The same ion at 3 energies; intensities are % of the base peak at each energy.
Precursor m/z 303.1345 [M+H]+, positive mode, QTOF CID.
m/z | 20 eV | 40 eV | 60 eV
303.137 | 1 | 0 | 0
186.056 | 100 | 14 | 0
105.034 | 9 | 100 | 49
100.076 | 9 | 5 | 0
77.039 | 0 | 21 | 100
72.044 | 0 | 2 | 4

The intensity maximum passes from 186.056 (C11H8NO2+) at low energy to 77.039 (C6H5+) at high energy.
{"fragments": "186.056 C11H8NO2+, 77.039 C6H5+", "formula": "C16H18N2O4", "smiles": "Cc1noc(-c2ccccc2)c1C(=O)OCCC(=O)N(C)C", "name": "2-(dimethylcarbamoyl)ethyl 3-methyl-5-phenyl-1,2-oxazole-4-carboxylate"}
